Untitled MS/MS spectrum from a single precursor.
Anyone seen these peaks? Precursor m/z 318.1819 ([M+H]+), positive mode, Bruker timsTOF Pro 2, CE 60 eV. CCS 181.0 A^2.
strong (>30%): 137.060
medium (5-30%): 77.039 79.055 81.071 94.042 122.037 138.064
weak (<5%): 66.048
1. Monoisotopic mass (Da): 317.1739
2. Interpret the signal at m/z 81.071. C6H9+
3. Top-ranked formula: C17H23N3O3
4. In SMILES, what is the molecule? CCc1cc(C)c(C(=O)NC(C)c2nc(C3CCCC3)no2)o1
5. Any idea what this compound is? N-[1-(3-cyclopentyl-1,2,4-oxadiazol-5-yl)ethyl]-5-ethyl-3-methylfuran-2-carboxamide
